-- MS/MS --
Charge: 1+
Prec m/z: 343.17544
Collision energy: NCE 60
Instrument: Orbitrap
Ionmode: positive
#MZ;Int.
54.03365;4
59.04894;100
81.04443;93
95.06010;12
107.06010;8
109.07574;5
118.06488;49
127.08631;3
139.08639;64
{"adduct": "[M+H]+", "formula": "C18H22N4O3", "smiles": "c1ccc2c(c1)CC(C(=O)NCc1cnn(CCOC)c1)N2C(C)=O"}
